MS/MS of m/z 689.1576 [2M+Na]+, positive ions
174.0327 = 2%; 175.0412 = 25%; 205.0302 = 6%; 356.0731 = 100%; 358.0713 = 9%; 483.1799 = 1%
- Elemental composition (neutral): C17H16FNO3S
- Name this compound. 4-(2,3-dihydro-1H-indene-5-sulfonyl)-5-fluoro-3,4-dihydro-2H-1,4-benzoxazine
- What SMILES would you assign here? c1cc(F)c2c(c1)OCCN2S(=O)(=O)c1ccc2c(c1)CCC2
- Instrument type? Bruker timsTOF Pro 2
- Which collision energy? stepped 20/40/60 eV
- CCS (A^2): 257.4
